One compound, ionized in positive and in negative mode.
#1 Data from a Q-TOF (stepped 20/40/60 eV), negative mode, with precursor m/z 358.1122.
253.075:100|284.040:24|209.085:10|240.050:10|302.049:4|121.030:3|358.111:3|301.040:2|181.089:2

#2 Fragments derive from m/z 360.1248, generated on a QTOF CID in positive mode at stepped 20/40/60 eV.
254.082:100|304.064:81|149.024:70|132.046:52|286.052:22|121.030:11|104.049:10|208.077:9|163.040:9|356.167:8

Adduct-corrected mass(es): 359.1195 from 358.1122 as [M-H]-, 359.1175 from 360.1248 as [M+H]+.
FORMULA: C19H21NO4S
FRAGMENTS: from the [M-H]- precursor, 302.049 C15H12NO4S-, 284.040 C15H10NO3S-, 253.075 C15H11NO3-, 240.050 C14H10NOS-, 121.030 C7H5O2-
SMILES: CC(C)(C)S(=O)Cc1cccc(NC(=O)c2ccc(C(=O)O)cc2)c1
